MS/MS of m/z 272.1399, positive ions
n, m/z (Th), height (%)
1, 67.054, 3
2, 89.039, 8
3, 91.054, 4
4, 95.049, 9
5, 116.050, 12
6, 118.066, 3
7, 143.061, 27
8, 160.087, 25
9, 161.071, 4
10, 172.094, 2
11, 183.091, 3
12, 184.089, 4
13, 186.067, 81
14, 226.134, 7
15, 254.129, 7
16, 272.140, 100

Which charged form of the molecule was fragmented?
[M+H]+
What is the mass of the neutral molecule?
271.1321
Determine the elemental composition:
C15H17N3O2
Assign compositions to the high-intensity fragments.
254.129 C15H16N3O+, 226.134 C14H16N3+, 186.067 C10H8N3O+, 184.089 C11H10N3+, 160.087 C9H10N3+, 143.061 C9H7N2+, 95.049 C6H7O+, 67.054 C5H7+
Inferred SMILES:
Cc1ccc2ncnc(NC3CCCC3C(=O)O)c2c1
MS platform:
Bruker timsTOF Pro 2
Which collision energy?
stepped 20/40/60 eV
CCS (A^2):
162.2
